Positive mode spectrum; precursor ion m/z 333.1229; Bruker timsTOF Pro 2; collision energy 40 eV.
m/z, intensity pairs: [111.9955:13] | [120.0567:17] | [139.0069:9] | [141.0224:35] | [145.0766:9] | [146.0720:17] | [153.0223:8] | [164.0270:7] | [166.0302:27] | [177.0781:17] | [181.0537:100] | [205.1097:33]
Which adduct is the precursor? [M+H]+. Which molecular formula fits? C15H17ClN6O. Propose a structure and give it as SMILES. CNC(=O)c1ccc(NC2CCN(c3ncccc3Cl)C2)nn1.
